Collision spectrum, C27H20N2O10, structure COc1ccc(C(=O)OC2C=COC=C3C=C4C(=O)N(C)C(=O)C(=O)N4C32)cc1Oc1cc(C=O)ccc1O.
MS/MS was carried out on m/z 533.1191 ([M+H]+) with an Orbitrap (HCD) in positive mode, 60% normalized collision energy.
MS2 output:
# Tall [>30%]
132.0445 [C8H6NO+],245.0560 [C12H9N2O4+]
# Medium [5-30%]
105.0336 [C7H5O+],150.0552 [C8H8NO2+],160.0395 [C9H6NO2+],178.0503 [C9H8NO3+],217.0613 [C11H9N2O3+],271.0607 [C15H11O5+]
# Short [<5%]
104.0495 [C7H6N+],120.0446 [C7H6NO+],131.0367 [C8H5NO+],135.0441 [C8H7O2+],176.0345 [C9H6NO3+],189.0661 [C10H9N2O2+]
